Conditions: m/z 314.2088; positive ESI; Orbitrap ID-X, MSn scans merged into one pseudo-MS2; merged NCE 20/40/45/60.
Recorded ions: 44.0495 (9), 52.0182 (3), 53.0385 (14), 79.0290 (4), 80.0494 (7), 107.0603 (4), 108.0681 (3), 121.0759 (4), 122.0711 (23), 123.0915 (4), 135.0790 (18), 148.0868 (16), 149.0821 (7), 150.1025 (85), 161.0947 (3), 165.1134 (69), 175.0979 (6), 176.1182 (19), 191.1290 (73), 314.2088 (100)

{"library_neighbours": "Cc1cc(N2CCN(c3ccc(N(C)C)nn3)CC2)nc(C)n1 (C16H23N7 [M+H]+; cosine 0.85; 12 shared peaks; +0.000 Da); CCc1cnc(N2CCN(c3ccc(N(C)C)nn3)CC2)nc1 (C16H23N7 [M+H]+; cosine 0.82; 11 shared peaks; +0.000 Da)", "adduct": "[M+H]+", "candidate_formulas": "C16H23N7 (+0.1 ppm), C18H26F3N (-0.7 ppm), C13H24FN7O (-3.6 ppm), C15H27N3O4 (+4.4 ppm); 6 CHNOPSFCl formulas within 5 ppm", "formula": "C16H23N7", "precursor_ion": "C16H24N7+", "rdbe": "9", "name": "6-[4-(6-Ethylpyrimidin-4-yl)piperazin-1-yl]-N,N-dimethylpyridazin-3-amine", "smiles": "CCc1cc(N2CCN(c3ccc(N(C)C)nn3)CC2)ncn1"}
